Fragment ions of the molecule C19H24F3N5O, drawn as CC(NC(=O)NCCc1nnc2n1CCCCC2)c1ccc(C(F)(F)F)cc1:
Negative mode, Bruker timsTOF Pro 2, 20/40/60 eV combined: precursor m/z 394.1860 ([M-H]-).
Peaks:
145.0234 12
145.0293 24
231.0759 100
231.0788 24
394.1885 19
